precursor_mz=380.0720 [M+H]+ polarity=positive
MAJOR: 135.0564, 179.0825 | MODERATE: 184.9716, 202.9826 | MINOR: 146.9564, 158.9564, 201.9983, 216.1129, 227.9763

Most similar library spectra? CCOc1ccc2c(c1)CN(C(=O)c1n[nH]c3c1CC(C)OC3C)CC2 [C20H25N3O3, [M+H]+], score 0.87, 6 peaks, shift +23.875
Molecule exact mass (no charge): 379.0644
Empirical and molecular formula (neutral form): C15H18BrN5O2
Main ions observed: 184.9716 C6H6BrN2+, 179.0825 C9H11N2O2+, 146.9564 C3H4BrN2+, 135.0564 C7H7N2O+
Functional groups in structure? amide, pyrazole, aryl bromide
Predicted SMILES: CC1Cc2c(C(=O)N3CC(n4cc(Br)cn4)C3)n[nH]c2C(C)O1
Instrument: Bruker timsTOF Pro 2
CE: 40 eV
CCS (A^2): 185.6
